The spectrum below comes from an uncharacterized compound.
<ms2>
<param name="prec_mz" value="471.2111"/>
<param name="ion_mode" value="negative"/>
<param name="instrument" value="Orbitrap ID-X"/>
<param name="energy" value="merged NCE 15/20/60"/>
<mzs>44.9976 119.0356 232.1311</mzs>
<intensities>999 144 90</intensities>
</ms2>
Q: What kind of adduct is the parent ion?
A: [M+HCOO]-
Q: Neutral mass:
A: 426.2128
Q: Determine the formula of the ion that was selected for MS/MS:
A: C21H27N8O5-
Q: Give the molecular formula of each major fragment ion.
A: 232.1311 C10H14N7-
Q: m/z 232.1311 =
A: C10H14N7-
Q: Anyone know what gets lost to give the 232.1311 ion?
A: C11H13NO5
Q: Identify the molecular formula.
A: C20H26N8O3
Q: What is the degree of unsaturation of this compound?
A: 12
Q: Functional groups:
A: methoxy; aniline nitrogen; urea; benzene ring; piperazine; pyrimidine
Q: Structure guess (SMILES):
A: CCn1nnc2c(N3CCN(C(=O)NCc4ccc(OC)c(OC)c4)CC3)ncnc21
